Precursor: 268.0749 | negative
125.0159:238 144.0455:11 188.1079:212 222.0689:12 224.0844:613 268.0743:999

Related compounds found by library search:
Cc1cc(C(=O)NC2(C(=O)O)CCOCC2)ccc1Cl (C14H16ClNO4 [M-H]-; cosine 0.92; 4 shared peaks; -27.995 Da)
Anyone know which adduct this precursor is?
[M-H]-
What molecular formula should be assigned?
C13H16ClNO3
Product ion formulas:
224.0844 C12H15ClNO-; 188.1079 C12H14NO-; 125.0159 C7H6Cl-
What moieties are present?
carboxylic acid, amide, benzene ring, aryl chloride
In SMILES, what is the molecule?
Cc1c(Cl)cccc1C(=O)NC(C(=O)O)C(C)C
Instrument:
Bruker timsTOF Pro 2
Collision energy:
20/40/60 eV combined
CCS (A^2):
229.7
